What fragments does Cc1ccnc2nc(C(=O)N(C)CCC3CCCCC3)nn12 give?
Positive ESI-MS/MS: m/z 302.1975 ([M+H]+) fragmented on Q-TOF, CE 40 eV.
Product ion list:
above 30% of base peak: 135.0675 [C6H7N4+] / 161.0467 [C7H5N4O+] / 174.0784 [C8H8N5+] / 192.0888 [C8H10N5O+]
5-30%: 69.0703 [C5H9+] / 93.0455 / 302.1984 [C16H24N5O+]
below 5%: 72.0448 [C3H6NO+] / 83.0857 [C6H11+] / 163.0621 [C7H7N4O+]
Ion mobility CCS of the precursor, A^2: 173.7
